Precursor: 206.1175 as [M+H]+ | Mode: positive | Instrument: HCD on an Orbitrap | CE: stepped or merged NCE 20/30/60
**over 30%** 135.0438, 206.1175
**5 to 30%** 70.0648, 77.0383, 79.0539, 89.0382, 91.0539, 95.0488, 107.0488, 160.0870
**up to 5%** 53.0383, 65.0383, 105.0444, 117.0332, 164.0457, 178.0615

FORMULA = C12H15NO2
PRECURSOR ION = C12H16NO2+
FRAGMENTS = 135.0438 C8H7O2+; 79.0539 C6H7+; 70.0648 C4H8N+
NEUTRAL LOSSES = C4H9N (pyrrolidine) to 135.0438
GROUPS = carboxylic acid; tertiary amine; benzene ring; pyrrolidine
SMILES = O=C(O)c1cccc(CN2CCCC2)c1
